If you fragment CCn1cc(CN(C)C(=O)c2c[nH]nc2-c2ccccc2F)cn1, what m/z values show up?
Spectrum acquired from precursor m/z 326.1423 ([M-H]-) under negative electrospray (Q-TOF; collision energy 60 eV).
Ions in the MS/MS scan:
201.034,100;
216.058,95 = C11H7FN3O-;
196.051,86 = C11H6N3O-;
183.044,58 = C10H5N3O-;
168.057,56 = C10H6N3-;
132.038,48;
168.033,39;
112.031,39;
184.051,33 = C10H6N3O-;
169.040,32 = C10H5N2O-;
140.026,29;
198.067,28 = C11H8N3O-;
139.030,27 = C9H3N2-;
161.052,19 = C9H6FN2-;
118.029,14;
155.049,12;
187.031,12;
102.035,9;
141.044,8 = C9H5N2-;
113.026,7
